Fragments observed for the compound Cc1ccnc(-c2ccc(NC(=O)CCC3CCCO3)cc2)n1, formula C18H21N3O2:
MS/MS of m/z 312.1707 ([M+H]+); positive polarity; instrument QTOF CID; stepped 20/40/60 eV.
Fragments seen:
81.070  12%
85.028  20%
119.061  13%
127.076  66%
184.088  24%
186.103  100%
187.102  18%
312.171  37%
CCS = 182.2
